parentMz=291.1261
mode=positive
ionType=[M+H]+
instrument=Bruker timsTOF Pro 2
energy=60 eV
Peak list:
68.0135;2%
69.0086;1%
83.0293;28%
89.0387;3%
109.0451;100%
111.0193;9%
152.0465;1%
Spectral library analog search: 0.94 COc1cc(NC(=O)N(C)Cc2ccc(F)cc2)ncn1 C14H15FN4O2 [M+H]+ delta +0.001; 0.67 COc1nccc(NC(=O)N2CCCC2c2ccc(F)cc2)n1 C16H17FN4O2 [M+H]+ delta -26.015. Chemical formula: C14H15FN4O2. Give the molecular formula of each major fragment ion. 109.0451 C7H6F+. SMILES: COc1cc(NC(=O)N(C)Cc2cccc(F)c2)ncn1. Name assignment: 1-[(3-fluorophenyl)methyl]-3-(6-methoxypyrimidin-4-yl)-1-methylurea.
